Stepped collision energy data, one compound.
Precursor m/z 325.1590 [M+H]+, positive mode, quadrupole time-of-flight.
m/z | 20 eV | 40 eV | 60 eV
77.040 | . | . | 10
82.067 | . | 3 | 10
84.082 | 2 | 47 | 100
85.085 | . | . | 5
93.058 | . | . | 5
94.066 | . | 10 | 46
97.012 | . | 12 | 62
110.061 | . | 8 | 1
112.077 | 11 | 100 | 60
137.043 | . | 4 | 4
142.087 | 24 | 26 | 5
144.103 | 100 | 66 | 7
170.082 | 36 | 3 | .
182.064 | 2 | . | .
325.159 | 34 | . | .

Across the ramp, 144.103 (C7H14NO2+) is the base peak at the low end and 84.082 (C5H10N+) at the high end.
fragments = 170.082 C8H12NO3+; 144.103 C7H14NO2+; 142.087 C7H12NO2+; 112.077 C6H10NO+; 97.012 C5H5S+; 94.066 C6H8N+; 84.082 C5H10N+; 82.067 C5H8N+
formula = C16H24N2O3S
smiles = COC(=O)C1CCN(C(=O)NCC(C)Cc2cccs2)CC1
